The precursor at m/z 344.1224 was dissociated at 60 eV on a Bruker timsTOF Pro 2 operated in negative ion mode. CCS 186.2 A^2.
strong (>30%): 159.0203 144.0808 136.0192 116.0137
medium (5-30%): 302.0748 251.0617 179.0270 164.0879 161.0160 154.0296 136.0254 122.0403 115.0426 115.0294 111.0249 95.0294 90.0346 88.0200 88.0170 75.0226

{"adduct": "[M-H]-", "formula": "C18H17F2N3O2", "smiles": "NC(=O)c1ccc(NC(=O)c2ccc(N3CCCC3)c(F)c2)cc1F"}
